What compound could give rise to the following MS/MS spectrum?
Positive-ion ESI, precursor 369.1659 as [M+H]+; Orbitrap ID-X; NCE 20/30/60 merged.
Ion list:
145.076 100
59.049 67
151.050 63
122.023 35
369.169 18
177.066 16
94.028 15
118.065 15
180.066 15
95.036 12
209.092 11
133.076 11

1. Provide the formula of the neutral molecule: C18H20N6O3
2. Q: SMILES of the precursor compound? COCCOc1cc(C(=O)NCc2nnnn2-c2ccc(C)cc2)ccn1
